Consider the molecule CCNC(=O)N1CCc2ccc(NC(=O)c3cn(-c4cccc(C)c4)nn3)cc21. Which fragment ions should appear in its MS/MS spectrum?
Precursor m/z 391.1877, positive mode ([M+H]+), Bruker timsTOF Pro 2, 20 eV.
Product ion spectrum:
161.0727 30 C9H9N2O+
173.0717 23 C10H9N2O+
175.0871 72 C10H11N2O+
186.0798 29
264.1502 44
290.1298 308 C18H16N3O+
292.1454 999
318.1282 75
320.1507 54 C18H18N5O+
346.1307 228 C19H16N5O2+
363.1817 26
391.1886 152 C21H23N6O2+
